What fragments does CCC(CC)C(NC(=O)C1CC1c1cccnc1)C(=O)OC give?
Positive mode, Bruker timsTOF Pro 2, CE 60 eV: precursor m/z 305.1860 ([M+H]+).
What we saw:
m/z = 89.039 90.046 91.055 93.058 117.058 118.066 128.050 146.061
norm. int. = 3 2 26 2 34 100 3 7
CCS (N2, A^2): 186.1
